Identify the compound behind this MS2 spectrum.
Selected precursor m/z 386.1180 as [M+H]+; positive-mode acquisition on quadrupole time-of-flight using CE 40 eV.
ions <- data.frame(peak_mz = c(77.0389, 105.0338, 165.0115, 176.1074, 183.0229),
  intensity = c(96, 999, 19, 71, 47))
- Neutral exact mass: 385.1096
- Precursor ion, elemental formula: C19H20N3O4S+
- Interpreted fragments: 176.1074 C11H14NO+, 105.0338 C7H5O+, 77.0389 C6H5+
- Ion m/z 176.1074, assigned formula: C11H14NO+
- Neutral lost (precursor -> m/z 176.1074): C8H6N2O3S
- Substructure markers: 105.0338 = benzoyl; 77.0389 = phenyl
- Elemental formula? C19H19N3O4S
- Number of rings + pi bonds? 12
- Detected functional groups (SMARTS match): ester, amide, benzene ring, thiazole, pyrimidine
- SMILES: CC(C)C(NC(=O)c1ccccc1)C(=O)OCc1cc(=O)n2ccsc2n1
